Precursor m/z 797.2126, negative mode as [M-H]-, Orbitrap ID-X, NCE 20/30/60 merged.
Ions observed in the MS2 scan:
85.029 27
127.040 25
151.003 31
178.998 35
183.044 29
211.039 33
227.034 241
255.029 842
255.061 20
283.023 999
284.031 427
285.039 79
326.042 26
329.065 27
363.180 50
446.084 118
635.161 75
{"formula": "C35H42O21", "fragments": "284.031 C15H8O6-; 283.023 C15H7O6-; 255.029 C14H7O5-", "class": "Phenylpropanoids and polyketides > Flavonoids > Flavonoid glycosides", "smiles": "CC(=O)OCC1OC(Oc2c(-c3ccc(O)cc3)oc3cc(OC4OC(CO)C(O)C(O)C4O)cc(O)c3c2=O)C(OC2OC(C)C(O)C(O)C2O)C(O)C1O"}
